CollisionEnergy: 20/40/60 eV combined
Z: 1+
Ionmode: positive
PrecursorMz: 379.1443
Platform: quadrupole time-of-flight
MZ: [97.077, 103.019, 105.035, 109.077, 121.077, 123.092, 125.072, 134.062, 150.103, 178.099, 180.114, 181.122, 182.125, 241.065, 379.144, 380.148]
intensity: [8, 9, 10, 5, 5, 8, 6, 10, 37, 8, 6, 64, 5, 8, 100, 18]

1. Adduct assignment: [M+H]+
2. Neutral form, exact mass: 378.1362
3. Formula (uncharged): C17H22N4O4S
4. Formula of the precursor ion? C17H23N4O4S+
5. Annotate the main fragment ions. 241.065 C10H13N2O3S+; 150.103 C8H12N3+; 103.019 C7H3O+
6. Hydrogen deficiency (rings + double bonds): 9
7. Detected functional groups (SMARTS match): amide, sulfonamide, benzene ring, morpholine, pyrazole
8. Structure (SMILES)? S(=O)(=O)(c1ccc(C(=O)NC)cc1)N1CCOC(c2cnn(CC)c2)C1
9. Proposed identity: 4-{[2-(1-ethyl-1H-pyrazol-4-yl)morpholin-4-yl]sulfonyl}-N-methylbenzamide
